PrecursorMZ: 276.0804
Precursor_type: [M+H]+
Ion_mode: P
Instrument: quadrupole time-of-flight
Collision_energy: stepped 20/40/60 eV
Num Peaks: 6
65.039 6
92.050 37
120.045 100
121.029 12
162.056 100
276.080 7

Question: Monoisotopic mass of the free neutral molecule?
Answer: 275.0728
Question: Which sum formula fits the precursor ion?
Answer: C13H14N3O2S+
Question: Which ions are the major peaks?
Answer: 162.056 C9H8NO2+, 120.045 C7H6NO+, 92.050 C6H6N+
Question: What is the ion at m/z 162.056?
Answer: C9H8NO2+
Question: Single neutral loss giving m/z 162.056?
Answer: C4H6N2S
Question: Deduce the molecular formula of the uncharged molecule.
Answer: C13H13N3O2S
Question: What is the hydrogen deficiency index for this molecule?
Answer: 9
Question: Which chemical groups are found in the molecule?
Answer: amide, benzene ring, thiazole
Question: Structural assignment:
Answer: c1nc(NC(=O)c2ccc(NC(C)=O)cc2)sc1C
Question: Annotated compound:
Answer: 4-acetamido-N-(5-methyl-1,3-thiazol-2-yl)benzamide
